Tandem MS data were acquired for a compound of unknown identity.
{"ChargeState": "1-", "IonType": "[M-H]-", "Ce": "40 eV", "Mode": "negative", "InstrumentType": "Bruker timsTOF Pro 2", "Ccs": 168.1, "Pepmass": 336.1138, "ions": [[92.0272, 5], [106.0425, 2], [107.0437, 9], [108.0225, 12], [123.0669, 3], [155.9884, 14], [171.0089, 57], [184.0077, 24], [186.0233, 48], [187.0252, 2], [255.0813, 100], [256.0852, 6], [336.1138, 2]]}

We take [M-H]-, so the intact neutral weighs 336.1138 + 1.0073 = 337.1211 Da.
A 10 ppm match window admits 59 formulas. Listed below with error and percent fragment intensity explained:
C14H19N5O3S +0.6 ppm, 100%
C12H21F2N5S2 +1.3 ppm, 96%
C9H20ClN9OS +3.2 ppm, 97%
C10H18F2N7O2P -5.0 ppm, 100%
Fragment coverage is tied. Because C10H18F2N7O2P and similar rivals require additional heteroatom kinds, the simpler C14H19N5O3S is chosen (+0.6 ppm; RDBE 8).
Fragment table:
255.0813 C11H15N2O3S-, loss of C3H3N3
186.0233 C7H8NO3S-, loss of C7H10N4
184.0077 C7H6NO3S-, loss of C7H12N4
These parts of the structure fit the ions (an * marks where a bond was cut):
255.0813 *N1CCN(S(=O)(=O)c2ccc(OC)cc2)CC1
186.0233 *N(*)S(=O)(=O)c1ccc(OC)cc1
184.0077 *N(*)S(=O)(=O)c1ccc(OC)cc1
Pretty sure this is 1-(4-methoxybenzenesulfonyl)-4-[(1H-1,2,4-triazol-3-yl)methyl]piperazine, C14H19N5O3S, SMILES COc1ccc(S(=O)(=O)N2CCN(Cc3nc[nH]n3)CC2)cc1.
